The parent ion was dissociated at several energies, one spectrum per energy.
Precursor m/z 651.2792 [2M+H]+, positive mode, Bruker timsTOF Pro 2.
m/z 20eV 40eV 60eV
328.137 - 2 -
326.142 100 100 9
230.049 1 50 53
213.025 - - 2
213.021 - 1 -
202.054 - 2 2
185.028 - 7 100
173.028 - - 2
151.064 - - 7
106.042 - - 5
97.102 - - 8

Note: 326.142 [C16H24NO4S+] is the top peak at low CE, replaced by 185.028 [C8H9O3S+] once the energy is high.
{"formula": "C16H23NO4S", "smiles": "CS(=O)(=O)c1ccc(OCC(=O)NC2CCCCCC2)cc1"}
